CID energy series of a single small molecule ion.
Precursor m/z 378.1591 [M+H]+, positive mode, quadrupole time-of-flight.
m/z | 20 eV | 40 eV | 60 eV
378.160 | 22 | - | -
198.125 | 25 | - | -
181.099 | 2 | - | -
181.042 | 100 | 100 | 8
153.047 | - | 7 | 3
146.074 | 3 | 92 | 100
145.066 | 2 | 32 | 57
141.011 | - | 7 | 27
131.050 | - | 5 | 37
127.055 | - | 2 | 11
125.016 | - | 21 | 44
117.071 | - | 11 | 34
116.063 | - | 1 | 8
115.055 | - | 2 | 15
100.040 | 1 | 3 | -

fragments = 198.125 C9H16N3O2+; 181.042 C10H10ClO+; 145.066 C10H9O+; 141.011 C7H6ClO+; 131.050 C9H7O+; 127.055 C10H7+; 125.016 C7H6Cl+; 117.071 C9H9+
formula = C19H24ClN3O3
smiles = CC(C)(C)c1noc(CCC(=O)NC2CCCOc3c(Cl)cccc32)n1
